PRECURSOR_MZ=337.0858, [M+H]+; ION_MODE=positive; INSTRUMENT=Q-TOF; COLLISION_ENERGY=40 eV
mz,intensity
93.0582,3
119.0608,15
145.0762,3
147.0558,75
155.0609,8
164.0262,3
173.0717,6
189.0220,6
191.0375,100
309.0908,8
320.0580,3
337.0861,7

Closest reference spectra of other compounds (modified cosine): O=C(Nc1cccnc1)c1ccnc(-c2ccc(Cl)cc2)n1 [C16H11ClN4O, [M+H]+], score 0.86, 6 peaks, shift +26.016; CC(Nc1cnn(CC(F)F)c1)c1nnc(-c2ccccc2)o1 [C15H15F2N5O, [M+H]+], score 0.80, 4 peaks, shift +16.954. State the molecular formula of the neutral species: C18H13ClN4O. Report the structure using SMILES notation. O=C(c1ccnc(-c2ccc(Cl)cc2)n1)N1CCc2ccncc21.
